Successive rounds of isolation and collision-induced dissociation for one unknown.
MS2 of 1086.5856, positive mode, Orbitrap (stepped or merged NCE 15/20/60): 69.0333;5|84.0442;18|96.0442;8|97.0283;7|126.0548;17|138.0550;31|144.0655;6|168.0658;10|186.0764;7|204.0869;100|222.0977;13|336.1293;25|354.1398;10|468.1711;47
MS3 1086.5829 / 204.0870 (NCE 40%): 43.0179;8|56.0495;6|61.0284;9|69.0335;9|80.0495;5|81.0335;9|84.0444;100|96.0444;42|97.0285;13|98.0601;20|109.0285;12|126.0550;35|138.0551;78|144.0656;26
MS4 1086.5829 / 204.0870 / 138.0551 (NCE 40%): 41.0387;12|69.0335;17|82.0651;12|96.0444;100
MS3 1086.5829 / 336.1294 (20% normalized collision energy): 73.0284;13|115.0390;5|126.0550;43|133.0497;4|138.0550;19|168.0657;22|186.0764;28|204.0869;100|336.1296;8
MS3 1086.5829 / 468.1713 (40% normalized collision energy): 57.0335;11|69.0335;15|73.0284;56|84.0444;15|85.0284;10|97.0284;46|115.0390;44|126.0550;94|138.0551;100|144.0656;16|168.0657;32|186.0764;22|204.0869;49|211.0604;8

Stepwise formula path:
C54H88NO21+, minus C36H58O8 gives C18H30NO13+
- which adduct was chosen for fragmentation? [M+H]+
- Which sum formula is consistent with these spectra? C54H87NO21
- Superclass/class: Terpene glycosides
- Predicted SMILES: CC(=O)NC1C(OC2CCC3(C)C(CCC4(C)C3CC=C3C5CC(C)(C)CCC5(C(=O)OC5OC(CO)C(O)C(O)C5O)CCC34C)C2(C)C)OC(COC2OCC(O)C(O)C2OC2OCC(O)C(O)C2O)C(O)C1O
